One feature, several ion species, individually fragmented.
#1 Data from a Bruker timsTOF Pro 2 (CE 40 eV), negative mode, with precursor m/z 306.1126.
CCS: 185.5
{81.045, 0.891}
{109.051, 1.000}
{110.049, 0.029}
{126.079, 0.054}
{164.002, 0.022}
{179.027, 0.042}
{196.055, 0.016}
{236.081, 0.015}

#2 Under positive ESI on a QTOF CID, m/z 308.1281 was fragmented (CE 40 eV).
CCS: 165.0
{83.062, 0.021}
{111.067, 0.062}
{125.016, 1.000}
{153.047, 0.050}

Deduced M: 307.1199 from 306.1126 as [M-H]-, 307.1208 from 308.1281 as [M+H]+.
formula: C14H18ClN5O
fragments: from the [M+H]+ precursor, 153.047 C9H10Cl+, 125.016 C7H6Cl+, 111.067 C4H7N4+
smiles: c1ccc(CC(C)C(=O)NC(C)(C)c2nn[nH]n2)c(Cl)c1
